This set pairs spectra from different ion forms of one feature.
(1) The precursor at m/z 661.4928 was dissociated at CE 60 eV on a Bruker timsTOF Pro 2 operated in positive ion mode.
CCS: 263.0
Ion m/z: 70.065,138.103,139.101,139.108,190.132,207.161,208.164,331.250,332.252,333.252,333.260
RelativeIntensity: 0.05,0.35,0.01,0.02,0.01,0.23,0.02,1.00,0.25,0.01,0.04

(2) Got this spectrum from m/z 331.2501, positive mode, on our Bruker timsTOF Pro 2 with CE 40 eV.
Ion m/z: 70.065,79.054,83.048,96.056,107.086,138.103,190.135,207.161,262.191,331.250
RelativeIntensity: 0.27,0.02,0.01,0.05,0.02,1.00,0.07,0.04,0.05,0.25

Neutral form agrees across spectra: 330.2428 from 661.4928 as [2M+H]+; 330.2428 from 331.2501 as [M+H]+.
Question: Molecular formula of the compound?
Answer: C19H30N4O
Question: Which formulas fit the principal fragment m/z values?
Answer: from the [M+H]+ precursor, 207.161 C11H19N4+; 190.135 C11H16N3+; 138.103 C7H12N3+; 96.056 C4H6N3+; 70.065 C4H8N+
Question: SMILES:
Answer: O=C(CCC1CCCC1)N1CCCC1c1nnc2n1CCCCC2
